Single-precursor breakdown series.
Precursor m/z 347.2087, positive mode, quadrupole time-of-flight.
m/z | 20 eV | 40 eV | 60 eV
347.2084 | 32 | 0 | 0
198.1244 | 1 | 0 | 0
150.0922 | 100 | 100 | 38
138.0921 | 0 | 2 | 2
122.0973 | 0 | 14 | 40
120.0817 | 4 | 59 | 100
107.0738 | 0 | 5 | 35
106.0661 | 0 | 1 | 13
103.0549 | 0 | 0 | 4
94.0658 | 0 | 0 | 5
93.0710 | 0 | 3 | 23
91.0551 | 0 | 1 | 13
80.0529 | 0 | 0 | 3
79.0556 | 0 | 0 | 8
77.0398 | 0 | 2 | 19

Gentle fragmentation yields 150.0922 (C9H12NO+) as the main ion, while stronger fragmentation makes 120.0817 (C8H10N+) the main ion.
Adduct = [M+H]+
Fragments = 150.0922 C9H12NO+, 122.0973 C8H12N+, 120.0817 C8H10N+, 107.0738 C7H9N+, 106.0661 C7H8N+, 91.0551 C7H7+
Formula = C18H26N4O3
Smiles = COc1nc(C)cc(C)c1CN1CCCC(O)(Cc2nc(C)no2)C1
